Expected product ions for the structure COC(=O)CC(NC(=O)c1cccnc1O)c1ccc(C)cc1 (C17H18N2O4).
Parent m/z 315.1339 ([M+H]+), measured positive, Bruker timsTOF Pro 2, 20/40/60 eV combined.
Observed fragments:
135.0810:999[C9H11O+] 122.0238:313[C6H4NO2+] 139.0507:238[C6H7N2O2+] 91.0548:134[C7H7+] 119.0501:59 177.0925:52[C11H13O2+] 105.0708:50[C8H9+] 94.0287:49[C5H4NO+]
CCS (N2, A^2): 174.2
